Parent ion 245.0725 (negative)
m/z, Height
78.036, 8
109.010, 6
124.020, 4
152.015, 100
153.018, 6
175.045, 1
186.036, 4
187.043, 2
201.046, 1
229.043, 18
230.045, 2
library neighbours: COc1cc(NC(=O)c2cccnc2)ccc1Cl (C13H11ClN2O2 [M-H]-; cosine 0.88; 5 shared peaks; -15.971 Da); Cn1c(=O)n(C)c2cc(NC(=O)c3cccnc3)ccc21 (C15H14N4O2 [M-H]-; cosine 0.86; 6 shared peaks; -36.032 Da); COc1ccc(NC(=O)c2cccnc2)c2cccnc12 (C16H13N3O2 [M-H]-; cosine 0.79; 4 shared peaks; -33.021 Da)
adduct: [M-H]-
formula: C13H11FN2O2
fragments: 229.043 C12H6FN2O2-, 152.015 C7H3FNO2-, 109.010 C6H2FO-
smiles: COc1cc(NC(=O)c2ccncc2)ccc1F
instrument: Bruker timsTOF Pro 2
collision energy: 40 eV
ccs: 154.2
